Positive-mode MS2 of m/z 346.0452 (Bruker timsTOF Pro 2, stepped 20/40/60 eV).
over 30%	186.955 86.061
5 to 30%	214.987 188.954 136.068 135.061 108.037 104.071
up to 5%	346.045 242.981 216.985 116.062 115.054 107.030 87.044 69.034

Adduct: [M+H]+
Neutral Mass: 345.0376
Formula: C14H17BrFNO3
Rdbe: 6
Smiles: Brc1cc(CC(C)C(=O)NCCCC(=O)O)ccc1F
Name: 4-{2-[(3-bromo-4-fluorophenyl)methyl]propanamido}butanoic acid
